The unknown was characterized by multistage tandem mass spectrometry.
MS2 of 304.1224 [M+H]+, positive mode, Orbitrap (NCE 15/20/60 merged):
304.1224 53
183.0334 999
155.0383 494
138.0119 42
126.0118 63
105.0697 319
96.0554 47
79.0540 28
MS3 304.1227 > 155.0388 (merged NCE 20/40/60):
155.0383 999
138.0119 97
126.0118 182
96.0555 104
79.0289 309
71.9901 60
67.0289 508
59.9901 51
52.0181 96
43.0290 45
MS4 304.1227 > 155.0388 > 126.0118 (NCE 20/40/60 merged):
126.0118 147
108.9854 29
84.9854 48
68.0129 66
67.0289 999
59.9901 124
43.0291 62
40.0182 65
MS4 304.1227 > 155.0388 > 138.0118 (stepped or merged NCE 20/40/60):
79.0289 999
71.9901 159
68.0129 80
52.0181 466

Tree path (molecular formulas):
C14H18N5OS+ -(C9H11NO)-> C5H7N4S+ -(CH3N)-> C4H4N3S+
C14H18N5OS+ -(C9H11NO)-> C5H7N4S+ -(H3N)-> C5H4N3S+
{"formula": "C14H17N5OS", "smiles": "CC(NC(=O)CSc1nc(N)cc(N)n1)c1ccccc1", "name": "2-[(4,6-diaminopyrimidin-2-yl)sulfanyl]-N-(1-phenylethyl)acetamide"}
